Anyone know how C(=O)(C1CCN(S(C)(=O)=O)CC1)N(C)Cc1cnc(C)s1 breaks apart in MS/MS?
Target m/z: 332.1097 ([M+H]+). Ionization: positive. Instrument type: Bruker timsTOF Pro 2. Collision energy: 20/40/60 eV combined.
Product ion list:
strong (>30%): 112.022 [C5H6NS+]
medium (5-30%): 332.111 [C13H22N3O3S2+] 162.059 [C6H12NO2S+] 84.081 [C5H10N+] 221.096 [C8H17N2O3S+] 70.996 190.054 [C7H12NO3S+]
weak (<5%): 100.022 [C4H6NS+] 108.012 [C2H6NO2S+] 219.081 [C8H15N2O3S+]
Collision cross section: 163.3
